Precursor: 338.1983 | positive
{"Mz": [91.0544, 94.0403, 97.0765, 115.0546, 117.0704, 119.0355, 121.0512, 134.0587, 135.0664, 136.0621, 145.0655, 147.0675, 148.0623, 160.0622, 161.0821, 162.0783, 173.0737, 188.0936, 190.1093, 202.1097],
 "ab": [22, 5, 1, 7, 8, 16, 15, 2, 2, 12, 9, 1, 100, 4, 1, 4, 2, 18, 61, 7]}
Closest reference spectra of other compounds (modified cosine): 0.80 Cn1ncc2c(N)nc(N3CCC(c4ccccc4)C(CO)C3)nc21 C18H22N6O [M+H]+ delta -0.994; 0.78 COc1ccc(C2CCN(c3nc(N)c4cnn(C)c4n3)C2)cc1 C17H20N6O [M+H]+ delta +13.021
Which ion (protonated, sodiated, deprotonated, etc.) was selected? [M+H]+
Formula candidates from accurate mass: C16H32FNOS2 (+0.3 ppm), C19H23N5O (+2.3 ppm), C19H31NS2 (+3.7 ppm), C14H29FN3O3P (-6.0 ppm); 22 CHNOPSFCl formulas within 10 ppm
What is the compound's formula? C19H23N5O
The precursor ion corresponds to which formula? C19H24N5O+
Structure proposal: OC(CCc1ccccc1)Cn1cnc2c(N3CCCC3)ncnc21
Give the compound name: 4-phenyl-1-[6-(pyrrolidin-1-yl)-9H-purin-9-yl]butan-2-ol
Instrument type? Bruker timsTOF Pro 2
Collision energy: 60 eV
Collision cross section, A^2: 185.6
